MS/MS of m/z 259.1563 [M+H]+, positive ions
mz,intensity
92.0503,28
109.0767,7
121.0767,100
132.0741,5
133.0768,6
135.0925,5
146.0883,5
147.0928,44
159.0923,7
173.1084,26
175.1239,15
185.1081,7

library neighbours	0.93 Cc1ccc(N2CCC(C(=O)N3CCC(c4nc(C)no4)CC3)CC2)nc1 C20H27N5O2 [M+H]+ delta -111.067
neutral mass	258.1481
formula	C14H18N4O
smiles	C1CN(c2cccc(C)n2)CCC1c1nc(C)no1
instrument	Bruker timsTOF Pro 2
collision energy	40 eV
ccs	161.8
